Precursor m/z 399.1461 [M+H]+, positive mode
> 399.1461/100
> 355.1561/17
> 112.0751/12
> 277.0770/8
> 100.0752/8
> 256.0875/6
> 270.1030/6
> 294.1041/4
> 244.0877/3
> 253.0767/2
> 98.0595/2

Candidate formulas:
C20H19FN4O4 (-0.5 ppm), C19H27Cl2F3O (-0.7 ppm), C13H24F5N2O4P (-1.4 ppm), C19H23FO8 (+2.8 ppm), C15H28ClN2O6P (+3.7 ppm); 75 CHNOPSFCl formulas within 5 ppm
Identify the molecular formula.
C20H19FN4O4
Name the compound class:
Organoheterocyclic compounds > Quinolines and derivatives > Quinoline carboxylic acids
SMILES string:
Fc1cc2c(=O)c(C(=O)O)cn(C3CC3)c2c(C#N)c1N1CC2NCCOC2C1
Which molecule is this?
Finafloxacin
Instrument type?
Orbitrap ID-X
CE:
NCE 20%
